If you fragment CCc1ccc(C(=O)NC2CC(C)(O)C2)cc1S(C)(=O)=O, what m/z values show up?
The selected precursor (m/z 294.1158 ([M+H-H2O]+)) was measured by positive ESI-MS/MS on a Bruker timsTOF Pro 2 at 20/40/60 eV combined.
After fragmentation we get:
large [over 30%]: 211.043
medium [5 to 30%]: 294.116 104.062 103.054 213.042 91.054 77.039 228.069
small [up to 5%]: 78.046 122.019 79.053 151.021
Ion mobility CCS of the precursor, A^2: 172.8
